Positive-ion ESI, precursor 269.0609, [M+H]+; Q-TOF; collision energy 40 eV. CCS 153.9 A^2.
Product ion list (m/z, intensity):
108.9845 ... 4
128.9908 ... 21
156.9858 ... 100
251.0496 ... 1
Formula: C11H10ClFN4O
Rdbe: 8
Groups: amide; benzene ring; aryl fluoride; aryl chloride
Smiles: Cc1nc(NC(=O)c2c(F)cccc2Cl)n(C)n1
